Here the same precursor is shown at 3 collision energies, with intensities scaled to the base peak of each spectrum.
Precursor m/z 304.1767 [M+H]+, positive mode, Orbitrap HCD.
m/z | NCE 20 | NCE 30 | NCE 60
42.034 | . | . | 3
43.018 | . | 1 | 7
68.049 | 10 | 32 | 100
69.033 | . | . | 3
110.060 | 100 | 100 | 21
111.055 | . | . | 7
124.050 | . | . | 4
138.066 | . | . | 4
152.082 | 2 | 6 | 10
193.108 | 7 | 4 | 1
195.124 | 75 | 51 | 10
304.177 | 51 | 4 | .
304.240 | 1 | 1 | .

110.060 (C6H8NO+) dominates at low energy and 68.049 (C4H6N+) at high energy.
- Peak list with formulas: 195.124 C9H15N4O+; 110.060 C6H8NO+; 68.049 C4H6N+
- What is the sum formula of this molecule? C15H21N5O2
- Give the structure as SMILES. COc1cc(N2CCN(Cc3c(C)noc3C)CC2)ncn1
